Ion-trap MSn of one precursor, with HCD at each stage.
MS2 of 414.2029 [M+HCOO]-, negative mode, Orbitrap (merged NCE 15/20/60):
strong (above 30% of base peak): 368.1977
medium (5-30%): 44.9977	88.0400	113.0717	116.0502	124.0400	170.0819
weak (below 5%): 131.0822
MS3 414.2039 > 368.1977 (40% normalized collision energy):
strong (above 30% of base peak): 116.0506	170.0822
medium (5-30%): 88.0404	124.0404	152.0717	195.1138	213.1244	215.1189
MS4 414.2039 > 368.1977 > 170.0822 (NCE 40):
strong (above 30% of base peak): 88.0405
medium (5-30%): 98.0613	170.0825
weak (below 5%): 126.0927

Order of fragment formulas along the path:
C22H28N3O5- -(CH2O2)-> C21H26N3O3- -(C13H14N2)-> C8H12NO3-
Based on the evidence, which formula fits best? C21H27N3O3
What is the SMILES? C1CC(C(=O)NC(C)C(=O)N2CCOCC2Cc2c[nH]c3ccccc23)C1
